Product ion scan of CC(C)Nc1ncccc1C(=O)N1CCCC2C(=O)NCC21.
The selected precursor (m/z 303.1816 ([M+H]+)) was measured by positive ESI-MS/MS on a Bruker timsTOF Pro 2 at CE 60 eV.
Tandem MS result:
m/z       Rel. Int. label
-----------------------------
78.035    5         C5H4N+
91.055    3         C7H7+
93.045    69        C5H5N2+
103.030   10        C6H3N2+
104.051   10        C7H6N+
117.058   4         C8H7N+
118.066   6         C8H8N+
121.040   35        C6H5N2O+
123.056   11        C6H7N2O+
128.050   3
144.069   7         C9H8N2+
145.077   100       C9H9N2+
CCS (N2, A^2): 175.3
